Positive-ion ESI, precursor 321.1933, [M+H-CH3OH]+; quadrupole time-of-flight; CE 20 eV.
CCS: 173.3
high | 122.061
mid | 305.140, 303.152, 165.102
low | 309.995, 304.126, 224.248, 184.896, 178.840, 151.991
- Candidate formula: C17H28N4O4
- Write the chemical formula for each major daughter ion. 165.102 C9H13N2O+, 122.061 C7H8NO+
- Propose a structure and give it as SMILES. COCC1(CC(=O)NCC2CC(c3nn(C)c(=O)n3C)CC2O)CC1
